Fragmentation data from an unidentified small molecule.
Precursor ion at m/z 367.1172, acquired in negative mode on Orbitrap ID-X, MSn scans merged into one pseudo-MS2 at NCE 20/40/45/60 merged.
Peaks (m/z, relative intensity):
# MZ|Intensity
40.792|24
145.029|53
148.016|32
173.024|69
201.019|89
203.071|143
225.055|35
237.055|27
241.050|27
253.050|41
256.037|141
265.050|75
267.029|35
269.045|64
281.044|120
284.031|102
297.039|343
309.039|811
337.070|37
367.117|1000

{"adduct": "[M-H]-", "fragments": "297.039 C16H9O6-, 284.031 C15H8O6-, 281.044 C16H9O5-, 269.045 C15H9O5-, 265.050 C16H9O4-, 256.037 C14H8O5-, 201.019 C11H5O4-, 173.024 C10H5O3-", "formula": "C21H20O6", "np_class": "Shikimates and Phenylpropanoids / Coumarins", "smiles": "COc1c(CC=C(C)C)c(O)cc2oc(=O)c(-c3ccc(O)cc3O)cc12", "name": "Glycycoumarin"}
